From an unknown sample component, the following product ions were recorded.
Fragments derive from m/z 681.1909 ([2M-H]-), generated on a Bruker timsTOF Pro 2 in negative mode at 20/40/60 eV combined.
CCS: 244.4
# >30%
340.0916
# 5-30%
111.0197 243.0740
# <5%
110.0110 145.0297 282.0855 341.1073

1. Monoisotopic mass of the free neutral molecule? 341.0987
2. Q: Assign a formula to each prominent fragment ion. 340.0916 C15H13F3N3O3-, 111.0197 C4H3N2O2-
3. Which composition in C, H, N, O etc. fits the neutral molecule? C15H14F3N3O3
4. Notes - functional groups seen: amide, benzene ring, trifluoromethyl
5. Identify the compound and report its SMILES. CC(NC(=O)Cn1[nH]c(=O)ccc1=O)c1ccc(C(F)(F)F)cc1
